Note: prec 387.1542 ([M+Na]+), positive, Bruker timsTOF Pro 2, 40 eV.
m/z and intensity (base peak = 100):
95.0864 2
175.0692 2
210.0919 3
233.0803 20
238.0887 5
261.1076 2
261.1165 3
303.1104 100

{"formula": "C19H20N6O2", "smiles": "Cc1ccc(C(=O)NC(C)c2nnnn2C)cc1NC(=O)c1ccccc1"}
